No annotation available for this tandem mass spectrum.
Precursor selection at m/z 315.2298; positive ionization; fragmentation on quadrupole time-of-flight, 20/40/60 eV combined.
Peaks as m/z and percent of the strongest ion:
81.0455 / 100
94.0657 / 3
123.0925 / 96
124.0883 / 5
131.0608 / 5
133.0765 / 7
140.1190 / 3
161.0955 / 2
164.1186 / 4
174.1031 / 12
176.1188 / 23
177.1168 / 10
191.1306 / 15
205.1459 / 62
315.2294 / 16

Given [M+H]+, one obtains M = 315.2298 - 1.0073 = 314.2225 Da.
At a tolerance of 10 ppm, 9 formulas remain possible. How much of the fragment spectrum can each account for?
C14H27FN6O -1.6 ppm, 69%
C17H26N6 +2.0 ppm, 97%
C14H30N6S -8.7 ppm, 64%
C17H26N6 accounts for the largest share of fragment intensity and is selected (+2.0 ppm, RDBE 8).
How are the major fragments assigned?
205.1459 C11H17N4+, loss of C6H10N2
191.1306 C10H15N4+, loss of C7H12N2
176.1188 C10H14N3+, loss of C7H13N3
174.1031 C10H12N3+, loss of C7H15N3
133.0765 C8H9N2+, loss of C9H18N4
131.0608 C8H7N2+, loss of C9H20N4
124.0883 C6H10N3+, loss of C11H17N3
123.0925 C7H11N2+, loss of C10H16N4
81.0455 C4H5N2+, loss of C13H22N4
Substructures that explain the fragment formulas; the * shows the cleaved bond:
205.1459 *CN1CCCC1c1ccc(N(C)C)nn1
191.1306 *N1CCCC1c1ccc(N(C)C)nn1
124.0883 *c1ccc(N(C)C)nn1
123.0925 *Cc1cncn1C(C)C
Annotation: CC(C)n1cncc1CN1CCCC1c1ccc(N(C)C)nn1, C17H26N6
Stereoisomers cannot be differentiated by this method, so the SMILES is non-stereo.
